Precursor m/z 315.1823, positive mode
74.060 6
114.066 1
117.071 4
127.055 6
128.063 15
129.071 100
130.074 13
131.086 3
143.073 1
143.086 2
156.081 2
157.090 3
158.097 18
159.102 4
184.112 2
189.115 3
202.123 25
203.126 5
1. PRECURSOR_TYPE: [M+H]+
2. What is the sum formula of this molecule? C17H22N4O2
3. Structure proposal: CN(C)c1noc(CN2CCOC3(CCc4ccccc43)C2)n1
4. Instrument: Bruker timsTOF Pro 2
5. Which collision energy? 40 eV
6. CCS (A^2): 175.1
